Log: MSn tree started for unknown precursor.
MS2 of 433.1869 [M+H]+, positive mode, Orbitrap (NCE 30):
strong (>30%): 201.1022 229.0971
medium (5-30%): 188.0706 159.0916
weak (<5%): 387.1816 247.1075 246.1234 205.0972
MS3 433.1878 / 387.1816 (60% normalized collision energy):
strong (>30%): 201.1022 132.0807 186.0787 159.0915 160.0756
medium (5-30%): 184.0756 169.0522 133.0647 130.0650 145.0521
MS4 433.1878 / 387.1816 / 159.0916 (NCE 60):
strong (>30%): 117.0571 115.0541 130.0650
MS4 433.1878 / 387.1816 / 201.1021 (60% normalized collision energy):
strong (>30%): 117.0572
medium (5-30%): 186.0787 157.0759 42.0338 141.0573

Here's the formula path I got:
C24H25N4O4+, minus CH2O2 gives C23H23N4O2+, minus C13H12N2O2 gives C10H11N2+
C24H25N4O4+, minus CH2O2 gives C23H23N4O2+, minus C11H10N2O gives C12H13N2O+
FORMULA	C24H24N4O4
SMILES	c1(OC)ccc(-c2n[nH]c(C)c2CC(=O)NC(Cc2c[nH]c3ccccc23)C(=O)O)cc1
